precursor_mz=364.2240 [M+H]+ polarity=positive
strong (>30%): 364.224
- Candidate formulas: C20H25N7 (-1.2 ppm), C17H34FN3S2 (-3.0 ppm), C17H31F2N3OS (+3.1 ppm), C19H29F4NO (-5.0 ppm); 14 CHNOPSFCl formulas within 5 ppm
- Top-ranked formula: C20H25N7
- Detected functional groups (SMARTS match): tertiary amine; pyridine
- Structure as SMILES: c1cc(CN2CCCN(c3ccc4nnc(C5CCC5)n4n3)CC2)ccn1
- Instrument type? Orbitrap ID-X
- Which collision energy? 20% (normalized)
